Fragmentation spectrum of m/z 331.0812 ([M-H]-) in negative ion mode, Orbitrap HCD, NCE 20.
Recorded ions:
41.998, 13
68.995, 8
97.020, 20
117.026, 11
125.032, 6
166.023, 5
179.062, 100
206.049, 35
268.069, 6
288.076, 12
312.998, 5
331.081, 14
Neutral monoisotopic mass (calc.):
332.0896
Give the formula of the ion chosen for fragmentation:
C13H11F4N4O2-
Fragment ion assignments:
68.995 CF3-, 41.998 CNO-
Assign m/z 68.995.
CF3-
The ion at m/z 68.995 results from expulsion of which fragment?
C12H11FN4O2
Informative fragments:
41.998 = cyanate
Candidate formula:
C13H12F4N4O2
Index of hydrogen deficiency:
8
Which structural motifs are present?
amide, benzene ring, trifluoromethyl, aryl fluoride
Proposed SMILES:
FC(F)(F)c1nn(CC(=O)NCc2ccc(F)cc2)c(=O)n1C
